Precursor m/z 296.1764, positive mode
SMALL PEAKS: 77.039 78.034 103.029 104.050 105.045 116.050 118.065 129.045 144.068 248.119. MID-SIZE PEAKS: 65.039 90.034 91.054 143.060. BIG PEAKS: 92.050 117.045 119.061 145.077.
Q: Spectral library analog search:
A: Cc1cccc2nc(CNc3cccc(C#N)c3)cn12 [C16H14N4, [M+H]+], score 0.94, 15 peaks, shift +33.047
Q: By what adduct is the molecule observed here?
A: [M+H]+
Q: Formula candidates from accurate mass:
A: C15H22FN3O2 (-1.6 ppm), C18H21N3O (+2.2 ppm), C12H26ClN3O3 (+9.7 ppm); 15 CHNOPSFCl formulas within 10 ppm
Q: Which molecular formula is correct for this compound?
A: C18H21N3O
Q: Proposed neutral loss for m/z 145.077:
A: C9H13NO
Q: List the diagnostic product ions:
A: 91.054 = benzyl/tropylium
Q: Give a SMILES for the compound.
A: COC(C)c1cccc(NCc2cn3c(C)cccc3n2)c1
Q: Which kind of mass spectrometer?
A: Bruker timsTOF Pro 2
Q: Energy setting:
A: 60 eV
Q: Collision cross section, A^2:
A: 170.5
